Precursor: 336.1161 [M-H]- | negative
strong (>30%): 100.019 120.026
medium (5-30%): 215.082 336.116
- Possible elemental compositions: C13H24ClN3O3S (+2.0 ppm), C19H16FN3O2 (+2.1 ppm), C17H21FNO3P (-2.8 ppm), C14H19N5O3S (+7.5 ppm), C24H16FN (-9.8 ppm); 62 CHNOPSFCl formulas within 10 ppm
- What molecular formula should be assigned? C19H16FN3O2
- What's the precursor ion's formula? C19H15FN3O2-
- Canonical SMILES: N#Cc1ccc(F)c(C(=O)NC2CCC(=O)NC2c2ccccc2)c1
- Which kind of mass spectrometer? Bruker timsTOF Pro 2
- Energy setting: 20/40/60 eV combined
- Collision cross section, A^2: 180.9
